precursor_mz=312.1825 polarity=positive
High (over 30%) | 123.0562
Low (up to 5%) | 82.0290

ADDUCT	[M+H]+
CANDIDATE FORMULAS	C14H30FNOS2 (-0.2 ppm), C17H21N5O (+2.0 ppm), C14H27F2NO2S (+7.0 ppm), C14H31ClNO2P (-9.2 ppm); 21 CHNOPSFCl formulas within 10 ppm
FORMULA	C17H21N5O
SMILES	Cc1c(C(=O)Nc2nc3ccccc3n2C(C)(C)C)cnn1C
INSTRUMENT	Bruker timsTOF Pro 2
COLLISION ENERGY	60 eV
CCS	174.8
